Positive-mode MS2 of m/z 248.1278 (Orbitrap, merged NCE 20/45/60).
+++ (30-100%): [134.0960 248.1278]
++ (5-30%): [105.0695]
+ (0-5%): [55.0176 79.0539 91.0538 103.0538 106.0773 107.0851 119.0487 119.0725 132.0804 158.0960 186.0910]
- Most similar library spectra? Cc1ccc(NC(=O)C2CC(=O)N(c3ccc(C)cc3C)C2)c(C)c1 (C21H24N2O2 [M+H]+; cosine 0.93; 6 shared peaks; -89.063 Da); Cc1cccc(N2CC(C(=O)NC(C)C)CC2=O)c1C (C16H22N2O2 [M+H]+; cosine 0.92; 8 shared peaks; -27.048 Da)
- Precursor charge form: [M+H]+
- Molecular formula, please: C14H17NO3
- Fragment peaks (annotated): 134.0960 C9H12N+, 106.0773 C8H10+, 105.0695 C8H9+
- Annotated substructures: carboxylic acid, lactam, benzene ring
- Proposed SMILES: Cc1ccc(N2CC(C(=O)O)CCC2=O)cc1C
